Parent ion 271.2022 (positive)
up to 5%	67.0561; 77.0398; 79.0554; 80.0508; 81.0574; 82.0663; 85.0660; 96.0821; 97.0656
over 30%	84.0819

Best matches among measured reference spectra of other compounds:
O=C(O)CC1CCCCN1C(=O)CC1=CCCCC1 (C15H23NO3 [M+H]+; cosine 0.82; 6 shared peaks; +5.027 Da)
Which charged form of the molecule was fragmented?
[M+H]+
Which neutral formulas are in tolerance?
C14H26N2O3 (+2.1 ppm), C7H23FN8O2 (+7.9 ppm), C14H26F4 (-7.9 ppm); 4 CHNOPSFCl formulas within 10 ppm
Which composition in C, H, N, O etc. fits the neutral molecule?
C14H26N2O3
Can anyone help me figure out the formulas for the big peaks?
97.0656 C6H9O+, 84.0819 C5H10N+, 82.0663 C5H8N+, 79.0554 C6H7+
2D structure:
CCOC1CCCN(C(=O)C2(CN)CCOCC2)C1
Which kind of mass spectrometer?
Bruker timsTOF Pro 2
Energy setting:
60 eV
CCS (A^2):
163.2
